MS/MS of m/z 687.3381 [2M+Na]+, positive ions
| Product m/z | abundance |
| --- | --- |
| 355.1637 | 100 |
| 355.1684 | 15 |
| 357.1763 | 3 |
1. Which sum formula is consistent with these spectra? C18H24N2O4
2. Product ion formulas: 355.1637 C18H24N2NaO4+
3. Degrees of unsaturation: 8
4. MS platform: Bruker timsTOF Pro 2
5. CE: 40 eV
6. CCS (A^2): 261.6
